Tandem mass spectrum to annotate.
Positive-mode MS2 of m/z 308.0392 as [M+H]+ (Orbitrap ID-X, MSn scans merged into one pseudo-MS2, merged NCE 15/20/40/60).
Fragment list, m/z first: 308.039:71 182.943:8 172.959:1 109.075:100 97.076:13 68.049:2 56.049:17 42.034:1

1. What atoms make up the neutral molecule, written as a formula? C13H14BrN3O
2. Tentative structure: Cc1c(CNC(=O)c2cccc(Br)c2)cnn1C
